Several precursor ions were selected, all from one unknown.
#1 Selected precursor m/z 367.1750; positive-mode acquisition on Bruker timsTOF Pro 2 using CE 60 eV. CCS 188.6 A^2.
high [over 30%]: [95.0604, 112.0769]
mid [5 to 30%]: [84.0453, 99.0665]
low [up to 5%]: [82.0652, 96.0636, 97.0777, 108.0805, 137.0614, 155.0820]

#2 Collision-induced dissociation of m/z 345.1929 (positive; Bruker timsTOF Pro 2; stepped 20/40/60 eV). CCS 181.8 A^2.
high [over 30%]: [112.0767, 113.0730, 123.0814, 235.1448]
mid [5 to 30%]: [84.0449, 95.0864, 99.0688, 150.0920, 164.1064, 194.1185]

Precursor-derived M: 344.1858 from 367.1750 as [M+Na]+, 344.1856 from 345.1929 as [M+H]+.
Formula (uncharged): C18H24N4O3
Main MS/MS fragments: from the [M+H]+ precursor, 235.1448 C13H19N2O2+; 194.1185 C11H16NO2+; 113.0730 C5H9N2O+; 112.0767 C6H10NO+; 84.0449 C4H6NO+
Molecular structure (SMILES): CC1OCCN(Cc2noc3c2CCCC3)C1c1nc(C2CC2)no1
